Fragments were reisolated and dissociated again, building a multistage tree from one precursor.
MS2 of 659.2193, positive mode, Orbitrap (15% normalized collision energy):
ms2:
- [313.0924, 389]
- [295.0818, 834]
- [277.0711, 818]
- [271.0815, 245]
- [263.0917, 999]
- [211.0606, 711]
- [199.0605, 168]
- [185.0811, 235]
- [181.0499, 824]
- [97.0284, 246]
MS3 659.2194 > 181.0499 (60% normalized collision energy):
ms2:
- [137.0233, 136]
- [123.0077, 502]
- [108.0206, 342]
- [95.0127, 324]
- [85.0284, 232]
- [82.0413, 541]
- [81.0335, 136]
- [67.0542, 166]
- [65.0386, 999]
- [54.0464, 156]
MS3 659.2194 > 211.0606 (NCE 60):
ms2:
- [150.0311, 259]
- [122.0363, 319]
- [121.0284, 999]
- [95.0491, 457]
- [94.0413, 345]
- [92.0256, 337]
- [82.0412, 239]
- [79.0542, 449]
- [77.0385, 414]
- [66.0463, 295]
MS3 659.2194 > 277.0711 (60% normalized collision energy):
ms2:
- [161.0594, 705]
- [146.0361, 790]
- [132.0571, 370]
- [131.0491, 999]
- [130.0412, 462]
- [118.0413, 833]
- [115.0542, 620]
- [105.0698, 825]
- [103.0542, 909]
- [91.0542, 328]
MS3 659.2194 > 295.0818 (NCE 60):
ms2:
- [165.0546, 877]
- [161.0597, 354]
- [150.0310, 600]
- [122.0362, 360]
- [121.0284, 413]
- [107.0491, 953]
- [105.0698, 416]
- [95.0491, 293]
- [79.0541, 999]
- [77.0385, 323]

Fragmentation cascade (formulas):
C29H39O17+ -(C20H30O13)-> C9H9O4+
C29H39O17+ -(C19H28O12)-> C10H11O5+
C29H39O17+ -(C15H26O11)-> C14H13O6+
C29H39O17+ -(C15H24O10)-> C14H15O7+
{"adduct": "[M+H]+", "formula": "C29H38O17", "smiles": "COc1cc(C(=O)OCC2(O)COC(OCC3OC(Oc4c(OC)cc(CO)cc4OC)C(O)C(O)C3O)C2O)cc(OC)c1O"}
